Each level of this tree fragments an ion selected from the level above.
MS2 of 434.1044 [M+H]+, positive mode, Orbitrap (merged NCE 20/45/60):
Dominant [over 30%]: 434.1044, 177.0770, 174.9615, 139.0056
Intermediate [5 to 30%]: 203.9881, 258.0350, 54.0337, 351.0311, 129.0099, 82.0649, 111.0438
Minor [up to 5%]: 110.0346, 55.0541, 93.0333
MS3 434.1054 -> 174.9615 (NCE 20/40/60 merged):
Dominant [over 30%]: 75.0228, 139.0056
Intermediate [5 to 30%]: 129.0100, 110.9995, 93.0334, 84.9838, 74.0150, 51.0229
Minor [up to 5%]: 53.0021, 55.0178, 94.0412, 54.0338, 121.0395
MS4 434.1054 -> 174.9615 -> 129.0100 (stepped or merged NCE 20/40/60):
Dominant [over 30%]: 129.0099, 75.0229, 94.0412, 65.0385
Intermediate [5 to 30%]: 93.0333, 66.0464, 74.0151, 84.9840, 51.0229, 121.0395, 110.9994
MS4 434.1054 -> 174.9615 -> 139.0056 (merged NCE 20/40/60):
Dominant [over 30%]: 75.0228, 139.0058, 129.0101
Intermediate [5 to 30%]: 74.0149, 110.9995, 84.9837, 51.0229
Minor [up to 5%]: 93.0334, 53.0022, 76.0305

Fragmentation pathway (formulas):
C19H21ClN5O3S+ -(C13H17N5O)-> C6H4ClO2S+
Neutral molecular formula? C19H20ClN5O3S. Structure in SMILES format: O=S(=O)(c1ccccc1Cl)N1CCC(COc2ccc3nnc(C4CC4)n3n2)C1.
